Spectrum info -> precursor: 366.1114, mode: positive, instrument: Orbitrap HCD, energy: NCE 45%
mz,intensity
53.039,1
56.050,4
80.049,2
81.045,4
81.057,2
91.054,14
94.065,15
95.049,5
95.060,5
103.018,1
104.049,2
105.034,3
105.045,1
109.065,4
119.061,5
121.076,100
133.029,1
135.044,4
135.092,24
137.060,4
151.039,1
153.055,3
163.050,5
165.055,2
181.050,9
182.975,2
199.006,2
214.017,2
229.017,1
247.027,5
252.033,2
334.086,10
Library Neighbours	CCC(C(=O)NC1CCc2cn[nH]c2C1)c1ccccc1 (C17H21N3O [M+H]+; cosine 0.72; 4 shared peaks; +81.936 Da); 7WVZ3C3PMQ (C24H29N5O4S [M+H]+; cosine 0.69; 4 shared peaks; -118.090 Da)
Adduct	[M+H]+
Candidate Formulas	C19H15F4NO2 (+0.6 ppm), C16H19N3O5S (-1.1 ppm), C12H22ClF2NO7 (-3.2 ppm); 55 CHNOPSFCl formulas within 5 ppm
Formula	C16H19N3O5S
Diagnostic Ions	135.044 = methylenedioxybenzyl or methoxybenzoyl; 105.034 = benzoyl
Smiles	COC(=O)c1ccc(OC)c(S(=O)(=O)NC2CCn3nccc3C2)c1
